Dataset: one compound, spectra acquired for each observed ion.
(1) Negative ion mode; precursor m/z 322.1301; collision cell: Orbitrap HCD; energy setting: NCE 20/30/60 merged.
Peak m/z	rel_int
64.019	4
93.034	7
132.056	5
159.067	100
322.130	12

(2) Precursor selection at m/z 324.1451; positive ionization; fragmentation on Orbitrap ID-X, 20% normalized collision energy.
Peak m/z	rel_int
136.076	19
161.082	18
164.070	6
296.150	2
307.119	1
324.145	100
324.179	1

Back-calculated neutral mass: 323.1374 from 322.1301 as [M-H]-; 323.1378 from 324.1451 as [M+H]+.
- Formula: C17H17N5O2
- Determine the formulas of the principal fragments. from the [M+H]+ precursor, 164.070 C9H10NO2+; 161.082 C8H9N4+; 136.076 C8H10NO+
- Predicted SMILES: COc1ccc(NC(=O)c2ccc3nnc(C4CC4)n3n2)c(C)c1
- Putative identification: 3-cyclopropyl-N-(4-methoxy-2-methylphenyl)-[1,2,4]triazolo[4,3-b]pyridazine-6-carboxamide
